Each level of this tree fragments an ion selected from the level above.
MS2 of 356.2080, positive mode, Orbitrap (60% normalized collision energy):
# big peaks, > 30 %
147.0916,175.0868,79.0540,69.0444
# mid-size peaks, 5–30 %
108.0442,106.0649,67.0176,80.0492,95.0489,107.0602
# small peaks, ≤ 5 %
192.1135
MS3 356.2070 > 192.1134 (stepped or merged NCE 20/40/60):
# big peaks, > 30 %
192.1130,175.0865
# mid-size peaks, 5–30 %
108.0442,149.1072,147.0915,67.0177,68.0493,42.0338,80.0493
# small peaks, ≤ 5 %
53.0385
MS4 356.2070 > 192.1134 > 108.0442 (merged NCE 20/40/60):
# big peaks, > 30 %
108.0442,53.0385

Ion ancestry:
C19H26N5O2+ -(C9H12N2O)-> C10H14N3O+ -(C4H8N2)-> C6H6NO+
1. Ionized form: [M+H]+
2. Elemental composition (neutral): C19H25N5O2
3. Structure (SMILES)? C(=O)(NC1CC(Cn2cccn2)CC1O)c1c(C)nc(C2CC2)nc1C
